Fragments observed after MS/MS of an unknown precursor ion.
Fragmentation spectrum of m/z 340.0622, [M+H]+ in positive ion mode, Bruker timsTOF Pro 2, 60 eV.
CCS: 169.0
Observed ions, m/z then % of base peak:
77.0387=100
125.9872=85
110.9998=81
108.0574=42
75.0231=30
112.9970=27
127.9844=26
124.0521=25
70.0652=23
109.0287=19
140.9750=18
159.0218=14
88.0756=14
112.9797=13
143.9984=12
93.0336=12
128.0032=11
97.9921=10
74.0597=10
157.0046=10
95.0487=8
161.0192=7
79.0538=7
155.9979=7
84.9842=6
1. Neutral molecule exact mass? 339.0543
2. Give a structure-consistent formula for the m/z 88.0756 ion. C4H10NO+
3. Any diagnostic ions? 77.0387 = phenyl
4. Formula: C12H18ClNO6S
5. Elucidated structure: c1(S(=O)(=O)N(CCO)CCO)cc(OC)c(Cl)cc1OC
6. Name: 4-chloro-N,N-bis(2-hydroxyethyl)-2,5-dimethoxybenzene-1-sulfonamide
